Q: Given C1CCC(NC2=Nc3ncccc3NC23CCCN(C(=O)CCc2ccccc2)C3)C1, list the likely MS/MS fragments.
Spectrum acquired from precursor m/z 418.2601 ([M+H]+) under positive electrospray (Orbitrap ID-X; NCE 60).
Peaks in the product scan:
- above 30% of base peak: 174.103 [C10H12N3+] 191.129 [C10H15N4+] 201.113 [C11H13N4+]
- 5-30%: 91.054 [C7H7+] 105.070 [C8H9+] 133.063 [C7H7N3+] 146.071 [C8H8N3+] 160.087 [C9H10N3+] 172.087 [C10H10N3+] 187.098 [C10H11N4+] 305.176 [C19H21N4+] 323.187 [C19H23N4O+]
- below 5%: 82.065 [C5H8N+] 108.055 110.071 134.071 [C7H8N3+] 184.087 [C11H10N3+] 214.121 [C14H16NO+] 224.118 [C14H14N3+] 255.161 [C15H19N4+]
